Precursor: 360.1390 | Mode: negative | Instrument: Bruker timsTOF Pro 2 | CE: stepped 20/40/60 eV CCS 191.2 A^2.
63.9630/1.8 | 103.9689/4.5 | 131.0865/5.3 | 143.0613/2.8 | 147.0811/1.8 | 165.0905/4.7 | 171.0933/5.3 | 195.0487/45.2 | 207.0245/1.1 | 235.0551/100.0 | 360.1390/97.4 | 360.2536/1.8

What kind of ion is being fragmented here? [M-H]-. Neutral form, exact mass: 361.1460. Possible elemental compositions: C18H23N3O3S (+0.7 ppm), C14H26ClF2NO5 (-1.3 ppm), C18H21ClFN5 (-1.9 ppm), C11H26ClFN5O3P (+4.7 ppm), C14H23N3O8 (-6.2 ppm); 76 CHNOPSFCl formulas within 10 ppm. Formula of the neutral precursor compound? C18H23N3O3S. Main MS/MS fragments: 195.0487 C10H11O2S-; 131.0865 C10H11-. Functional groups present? sulfonamide; benzene ring. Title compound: N-[5-(cyclopentylmethyl)-1,3,4-oxadiazol-2-yl]-5,6,7,8-tetrahydronaphthalene-2-sulfonamide. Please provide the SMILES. O=S(=O)(Nc1nnc(CC2CCCC2)o1)c1ccc2c(c1)CCCC2.
